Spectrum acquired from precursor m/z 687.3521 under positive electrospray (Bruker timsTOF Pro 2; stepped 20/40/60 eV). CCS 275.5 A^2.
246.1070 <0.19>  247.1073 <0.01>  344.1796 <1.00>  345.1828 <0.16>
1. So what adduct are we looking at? [2M+H]+
2. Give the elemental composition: C19H25N3OS
3. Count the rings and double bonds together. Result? 9
4. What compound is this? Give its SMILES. CC(C)(C)CC(=O)N1CCC(c2nc(-c3ccncc3)cs2)CC1
